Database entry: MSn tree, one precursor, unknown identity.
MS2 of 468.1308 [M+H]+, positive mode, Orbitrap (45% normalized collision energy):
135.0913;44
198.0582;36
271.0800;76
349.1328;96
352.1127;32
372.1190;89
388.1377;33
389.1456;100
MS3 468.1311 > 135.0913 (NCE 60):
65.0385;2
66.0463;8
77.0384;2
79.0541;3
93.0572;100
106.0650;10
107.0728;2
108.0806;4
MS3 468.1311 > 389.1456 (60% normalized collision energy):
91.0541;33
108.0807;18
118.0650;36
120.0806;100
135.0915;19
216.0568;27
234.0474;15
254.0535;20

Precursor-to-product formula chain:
C20H21F3N5O3S+ -(C12H10F3N3O3S)-> C8H11N2+
C20H21F3N5O3S+ -(CH3O2S)-> C19H18F3N5O+
1. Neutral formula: C20H20F3N5O3S
2. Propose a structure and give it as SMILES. n1c(Nc2ccc(O)cc2)ncc(C(F)(F)F)c1NCc1cccc(N(C)S(C)(=O)=O)c1
